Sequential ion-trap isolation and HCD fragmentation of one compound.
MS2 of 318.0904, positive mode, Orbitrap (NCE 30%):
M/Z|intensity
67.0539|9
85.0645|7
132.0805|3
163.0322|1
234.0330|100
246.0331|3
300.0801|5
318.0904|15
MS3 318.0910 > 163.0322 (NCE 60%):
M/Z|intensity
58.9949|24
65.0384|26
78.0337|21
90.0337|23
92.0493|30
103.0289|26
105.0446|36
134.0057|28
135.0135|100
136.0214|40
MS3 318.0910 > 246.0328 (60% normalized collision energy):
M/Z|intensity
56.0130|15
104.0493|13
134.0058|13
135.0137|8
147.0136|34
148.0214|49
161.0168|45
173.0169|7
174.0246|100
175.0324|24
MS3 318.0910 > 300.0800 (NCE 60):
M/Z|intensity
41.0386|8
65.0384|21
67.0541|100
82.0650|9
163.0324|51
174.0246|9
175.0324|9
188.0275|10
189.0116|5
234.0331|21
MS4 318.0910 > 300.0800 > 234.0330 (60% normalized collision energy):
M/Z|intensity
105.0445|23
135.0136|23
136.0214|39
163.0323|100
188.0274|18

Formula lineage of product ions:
C15H16N3O3S+ -(C4H8O)-> C11H8N3O2S+
C15H16N3O3S+ -(H2O)-> C15H14N3O2S+ -(C5H6)-> C10H8N3O2S+
adduct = [M+H]+
formula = C15H15N3O3S
smiles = c12sc3ncccc3c1c(=O)n(CC1CCCO1)c(=O)n2C
